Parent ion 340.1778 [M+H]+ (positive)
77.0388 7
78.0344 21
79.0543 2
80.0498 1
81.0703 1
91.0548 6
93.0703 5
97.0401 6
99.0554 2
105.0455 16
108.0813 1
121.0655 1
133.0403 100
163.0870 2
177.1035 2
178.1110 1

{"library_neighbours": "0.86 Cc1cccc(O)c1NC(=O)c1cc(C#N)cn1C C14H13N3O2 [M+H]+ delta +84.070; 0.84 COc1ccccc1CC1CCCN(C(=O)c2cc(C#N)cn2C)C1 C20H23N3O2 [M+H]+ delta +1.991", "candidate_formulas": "C18H21N5O2 (+2.9 ppm), C13H22ClN9 (+5.5 ppm), C15H27F2NO3S (+7.5 ppm), C11H26FN7S2 (+8.9 ppm); 32 CHNOPSFCl formulas within 10 ppm", "formula": "C18H21N5O2", "smiles": "CCc1nnc(C23CCCC2CN(C(=O)c2ccc(C#N)n2C)C3)o1", "instrument": "Bruker timsTOF Pro 2", "collision_energy": "60 eV", "ccs": "183.3"}
